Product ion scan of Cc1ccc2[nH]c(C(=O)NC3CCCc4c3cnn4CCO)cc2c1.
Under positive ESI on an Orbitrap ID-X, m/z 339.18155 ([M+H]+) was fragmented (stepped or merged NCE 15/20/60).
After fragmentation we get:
94.06494 5
121.07594 27
147.09169 10
165.10244 100
